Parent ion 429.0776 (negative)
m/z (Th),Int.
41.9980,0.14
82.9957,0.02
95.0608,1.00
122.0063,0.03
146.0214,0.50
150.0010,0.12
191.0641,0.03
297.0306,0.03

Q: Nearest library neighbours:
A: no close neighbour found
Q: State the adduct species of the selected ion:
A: [M+Cl]-
Q: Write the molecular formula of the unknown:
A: C18H17F3N4OS
Q: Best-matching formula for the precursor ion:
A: C18H17ClF3N4OS-
Q: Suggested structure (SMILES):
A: Cc1cc(C)n(C(CNC(=O)c2ccc(C(F)(F)F)nc2)c2ccsc2)n1
Q: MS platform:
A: Orbitrap ID-X
Q: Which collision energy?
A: NCE 60%
